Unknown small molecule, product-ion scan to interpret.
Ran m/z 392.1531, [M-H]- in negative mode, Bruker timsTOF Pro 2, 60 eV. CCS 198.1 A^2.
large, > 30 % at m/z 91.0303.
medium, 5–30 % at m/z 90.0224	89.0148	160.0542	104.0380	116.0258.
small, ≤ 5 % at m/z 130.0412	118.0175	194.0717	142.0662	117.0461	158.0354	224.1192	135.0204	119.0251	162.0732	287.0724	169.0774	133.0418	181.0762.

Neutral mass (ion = [M-H]-): 392.1531 + 1.0073 = 393.1604 Da.
We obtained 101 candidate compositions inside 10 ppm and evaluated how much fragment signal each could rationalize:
C12H22F2N9O2P +0.4 ppm, 100%
C22H24N3O2P -0.6 ppm, 99%
C21H20FN5O2 +0.7 ppm, 100%
C23H24ClN3O -1.1 ppm, 99%
Candidate C21H20FN5O2 preferred (+0.7 ppm, RDBE 14); candidates such as C12H22F2N9O2P achieve the same coverage only with more heteroatom kinds.
Peak-by-peak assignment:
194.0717 C12H8N3-, loss of C9H11FN2O2
130.0412 C7H4N3-, loss of C14H15FN2O2
116.0258 C6H2N3-, loss of C15H17FN2O2
91.0303 C5H3N2-, loss of C16H16FN3O2
89.0148 C5HN2-, loss of C16H18FN3O2
Structural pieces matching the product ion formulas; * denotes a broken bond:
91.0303 *c1ccc(C#N)[nH]1
89.0148 *c1ccc(C#N)[nH]1
Correct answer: Cc1nn(-c2ccccc2F)c(C)c1C1COCCN1C(=O)c1ccc(C#N)[nH]1 with formula C21H20FN5O2
